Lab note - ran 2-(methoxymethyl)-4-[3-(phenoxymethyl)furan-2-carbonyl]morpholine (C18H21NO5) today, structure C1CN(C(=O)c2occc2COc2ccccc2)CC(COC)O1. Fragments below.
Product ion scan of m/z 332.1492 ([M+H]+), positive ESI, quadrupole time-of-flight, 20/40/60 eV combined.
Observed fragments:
109.0287 100 [C6H5O2+]; 127.0547 4 [C10H7+]; 145.0652 6 [C10H9O+]; 173.0603 9 [C11H9O2+]; 178.0871 7 [C10H12NO2+]; 201.0554 17 [C12H9O3+]; 238.1081 76 [C12H16NO4+]; 332.1495 8 [C18H22NO5+]
Collision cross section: 178.2
